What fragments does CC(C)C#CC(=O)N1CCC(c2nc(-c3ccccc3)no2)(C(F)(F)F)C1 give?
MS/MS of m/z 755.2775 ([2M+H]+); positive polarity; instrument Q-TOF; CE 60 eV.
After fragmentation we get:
67.0545 (16), 95.0493 (100), 123.0434 (6), 145.0399 (6), 166.0479 (19), 260.0886 (6), 378.1427 (36)
CCS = 265.9
